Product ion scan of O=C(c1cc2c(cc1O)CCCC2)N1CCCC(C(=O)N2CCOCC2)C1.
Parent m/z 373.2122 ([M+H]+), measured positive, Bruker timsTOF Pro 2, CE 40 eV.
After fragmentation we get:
strong (>30%): 175.0763 199.1447
medium (5-30%): 84.0815 112.0762
weak (<5%): 88.0764 100.0764 170.1183
Collision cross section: 193.7
